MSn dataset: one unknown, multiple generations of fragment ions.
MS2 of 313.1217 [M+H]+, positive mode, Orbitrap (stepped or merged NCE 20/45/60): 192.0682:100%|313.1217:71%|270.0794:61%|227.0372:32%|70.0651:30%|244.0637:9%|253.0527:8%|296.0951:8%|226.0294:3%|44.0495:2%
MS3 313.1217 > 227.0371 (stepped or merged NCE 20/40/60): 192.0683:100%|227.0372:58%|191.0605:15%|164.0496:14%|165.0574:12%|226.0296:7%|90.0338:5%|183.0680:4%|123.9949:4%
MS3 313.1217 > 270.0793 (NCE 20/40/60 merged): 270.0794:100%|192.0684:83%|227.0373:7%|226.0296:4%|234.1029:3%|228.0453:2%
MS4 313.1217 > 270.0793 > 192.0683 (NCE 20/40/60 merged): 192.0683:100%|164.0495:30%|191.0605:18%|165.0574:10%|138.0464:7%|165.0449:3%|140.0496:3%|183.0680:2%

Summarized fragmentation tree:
C17H18ClN4+ -(C4H10N2)-> C13H8ClN2+
C17H18ClN4+ -(C2H5N)-> C15H13ClN3+ -(C2H5ClN)-> C13H8N2+
{"formula": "C17H17ClN4", "class": "Dibenzodiazepines", "name": "N-Desmethylclozapine", "smiles": "C1CN(C2=Nc3cc(Cl)ccc3Nc3ccccc32)CCN1"}
